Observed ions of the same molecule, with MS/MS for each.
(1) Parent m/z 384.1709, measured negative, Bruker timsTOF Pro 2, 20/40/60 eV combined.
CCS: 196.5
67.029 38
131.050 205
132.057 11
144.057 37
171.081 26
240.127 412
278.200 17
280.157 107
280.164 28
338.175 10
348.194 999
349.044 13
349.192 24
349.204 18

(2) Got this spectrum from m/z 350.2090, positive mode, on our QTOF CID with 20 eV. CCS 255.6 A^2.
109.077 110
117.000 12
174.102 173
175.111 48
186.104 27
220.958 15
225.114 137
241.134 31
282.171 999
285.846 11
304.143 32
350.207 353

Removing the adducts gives 349.2015 from 384.1709 as [M+Cl]-, 349.2017 from 350.2090 as [M+H]+.
{"formula": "C19H23N7", "fragments": "from the [M+H]+ precursor, 282.171 C16H20N5+; 225.114 C13H13N4+; 175.111 C10H13N3+; 174.102 C10H12N3+; 109.077 C6H9N2+", "smiles": "Cc1cc(CNc2nc3ccccc3n2CCCn2ccnc2)n(C)n1"}
